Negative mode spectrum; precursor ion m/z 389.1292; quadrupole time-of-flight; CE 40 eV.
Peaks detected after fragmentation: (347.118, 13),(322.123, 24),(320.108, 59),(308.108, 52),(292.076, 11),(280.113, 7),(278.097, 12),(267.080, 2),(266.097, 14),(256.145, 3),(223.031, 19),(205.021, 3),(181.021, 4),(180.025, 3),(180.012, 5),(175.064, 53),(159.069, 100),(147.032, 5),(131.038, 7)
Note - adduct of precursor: [M-H]-
Molecular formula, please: C18H22N4O4S
SMILES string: O=C1CCCc2cc(S(=O)(=O)N3CCN(Cc4ccon4)CC3)ccc2N1
